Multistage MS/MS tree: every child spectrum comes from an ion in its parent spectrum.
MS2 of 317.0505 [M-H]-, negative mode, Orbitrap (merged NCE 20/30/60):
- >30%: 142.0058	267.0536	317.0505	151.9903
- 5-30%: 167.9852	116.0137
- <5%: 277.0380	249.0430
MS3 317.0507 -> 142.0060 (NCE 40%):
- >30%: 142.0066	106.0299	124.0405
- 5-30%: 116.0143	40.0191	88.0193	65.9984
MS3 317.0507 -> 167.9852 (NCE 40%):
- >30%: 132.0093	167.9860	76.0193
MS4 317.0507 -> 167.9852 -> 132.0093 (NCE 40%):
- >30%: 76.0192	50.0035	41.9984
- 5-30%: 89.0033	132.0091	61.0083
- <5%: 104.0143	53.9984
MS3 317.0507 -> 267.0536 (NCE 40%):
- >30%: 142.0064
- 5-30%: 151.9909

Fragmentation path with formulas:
C13H12ClF2N2O3- -(C7H7F2NO2)-> C6H5ClNO-
C13H12ClF2N2O3- -(C6H9F2NO)-> C7H3ClNO2- -(ClH)-> C7H2NO2-
C13H12ClF2N2O3- -(CF2)-> C12H12ClN2O3-
What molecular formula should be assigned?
C13H13ClF2N2O3
Can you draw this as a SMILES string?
C(=O)(Nc1ccc(Cl)cc1OC(F)F)C1CCCC(=O)N1
